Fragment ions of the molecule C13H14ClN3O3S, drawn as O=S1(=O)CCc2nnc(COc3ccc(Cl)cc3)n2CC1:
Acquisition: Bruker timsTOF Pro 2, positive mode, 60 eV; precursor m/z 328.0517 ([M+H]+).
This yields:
mz_array = np.array([136.087, 134.072, 122.071, 121.064, 110.072, 97.064, 96.056, 95.061, 78.034])
intensity_array = np.array([100, 3, 9, 2, 7, 3, 3, 8, 5])
CCS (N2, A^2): 177.6
